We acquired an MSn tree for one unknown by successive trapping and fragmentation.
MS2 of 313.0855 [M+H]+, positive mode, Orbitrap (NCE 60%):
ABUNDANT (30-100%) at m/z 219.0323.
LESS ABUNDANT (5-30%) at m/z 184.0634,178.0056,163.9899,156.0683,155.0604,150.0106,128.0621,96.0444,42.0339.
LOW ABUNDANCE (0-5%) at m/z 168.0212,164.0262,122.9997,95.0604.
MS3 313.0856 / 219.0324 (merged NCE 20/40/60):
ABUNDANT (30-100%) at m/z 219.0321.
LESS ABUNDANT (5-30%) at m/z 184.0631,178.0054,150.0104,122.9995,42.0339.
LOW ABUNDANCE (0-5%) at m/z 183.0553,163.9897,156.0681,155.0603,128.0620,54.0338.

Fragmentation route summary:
C16H14ClN4O+, minus C5H6N2 gives C11H8ClN2O+
Question: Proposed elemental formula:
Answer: C16H13ClN4O
Question: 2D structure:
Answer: Cn1cc(C(=O)Nc2ccncc2)c(-c2ccccc2Cl)n1
